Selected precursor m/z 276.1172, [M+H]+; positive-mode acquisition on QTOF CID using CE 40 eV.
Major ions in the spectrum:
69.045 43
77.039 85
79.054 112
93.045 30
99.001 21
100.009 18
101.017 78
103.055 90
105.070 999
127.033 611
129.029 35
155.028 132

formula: C14H17N3OS
smiles: CC(Sc1ncc[nH]1)C(=O)NC(C)c1ccccc1
name: 2-(1H-imidazol-2-ylsulfanyl)-N-(1-phenylethyl)propanamide
